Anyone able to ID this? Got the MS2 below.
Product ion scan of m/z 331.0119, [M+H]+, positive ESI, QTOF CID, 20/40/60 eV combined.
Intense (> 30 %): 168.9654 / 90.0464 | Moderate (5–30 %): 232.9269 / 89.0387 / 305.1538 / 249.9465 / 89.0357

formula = C12H15BrN2O2S
smiles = CCC(CC#N)NS(=O)(=O)c1cccc(C)c1Br
